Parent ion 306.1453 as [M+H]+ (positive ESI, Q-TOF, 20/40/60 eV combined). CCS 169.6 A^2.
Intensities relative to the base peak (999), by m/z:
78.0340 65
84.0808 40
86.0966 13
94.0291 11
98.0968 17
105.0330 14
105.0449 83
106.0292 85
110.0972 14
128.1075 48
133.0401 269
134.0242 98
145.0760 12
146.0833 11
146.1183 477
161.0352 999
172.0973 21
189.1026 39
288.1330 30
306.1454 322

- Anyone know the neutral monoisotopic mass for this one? 305.1376
- Which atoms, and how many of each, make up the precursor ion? C15H20N3O4+
- Note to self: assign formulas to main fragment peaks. 161.0352 C8H5N2O2+; 146.1183 C7H16NO2+; 133.0401 C7H5N2O+; 128.1075 C7H14NO+; 105.0449 C6H5N2+; 84.0808 C5H10N+; 78.0340 C5H4N+
- Give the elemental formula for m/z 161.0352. C8H5N2O2+
- Precursor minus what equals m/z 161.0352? C7H15NO2
- Which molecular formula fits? C15H19N3O4
- What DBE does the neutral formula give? 8
- List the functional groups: amide, alcohol, morpholine, furan, pyrazole
- Putative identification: {4-[3-(furan-3-yl)-1H-pyrazole-5-carbonyl]-6,6-dimethylmorpholin-2-yl}methanol
- Enter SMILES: CC1(C)CN(C(=O)c2cc(-c3ccoc3)n[nH]2)CC(CO)O1
